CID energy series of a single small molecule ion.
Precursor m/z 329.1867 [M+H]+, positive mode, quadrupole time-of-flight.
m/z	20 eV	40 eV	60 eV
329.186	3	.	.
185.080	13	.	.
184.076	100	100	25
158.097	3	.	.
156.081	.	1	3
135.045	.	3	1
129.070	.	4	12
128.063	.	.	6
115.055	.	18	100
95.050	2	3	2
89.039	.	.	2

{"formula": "C19H24N2O3", "smiles": "Cn1c(C(=O)NCC(O)C2CCOCC2)ccc1-c1ccccc1", "name": "N-[2-hydroxy-2-(oxan-4-yl)ethyl]-1-methyl-5-phenyl-1H-pyrrole-2-carboxamide"}
